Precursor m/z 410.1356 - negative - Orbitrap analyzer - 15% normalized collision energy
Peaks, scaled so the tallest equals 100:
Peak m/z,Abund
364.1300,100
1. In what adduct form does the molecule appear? [M+HCOO]-
2. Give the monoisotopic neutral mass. 365.1376
3. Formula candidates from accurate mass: C20H19N3O4 (-0.4 ppm), C20H25ClFNS (-1.7 ppm), C20H22ClF2NO (+4.4 ppm), C8H22F3N9S2 (-4.9 ppm); 42 CHNOPSFCl formulas within 5 ppm
4. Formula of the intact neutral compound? C20H19N3O4
5. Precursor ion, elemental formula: C21H20N3O6-
6. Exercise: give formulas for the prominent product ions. 364.1300 C20H18N3O4-
7. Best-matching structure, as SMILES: O=C(NC(CO)C1CC1)c1ccc2c(=O)n(-c3ccccc3)c(=O)[nH]c2c1
